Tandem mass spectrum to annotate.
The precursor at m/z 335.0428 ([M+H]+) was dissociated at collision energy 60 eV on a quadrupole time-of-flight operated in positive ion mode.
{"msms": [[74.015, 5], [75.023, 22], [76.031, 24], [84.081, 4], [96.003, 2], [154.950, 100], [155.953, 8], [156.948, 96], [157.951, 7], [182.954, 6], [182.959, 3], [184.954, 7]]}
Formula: C12H19BrN2O2S
Smiles: CCC(N)(CC)CNS(=O)(=O)c1ccccc1Br
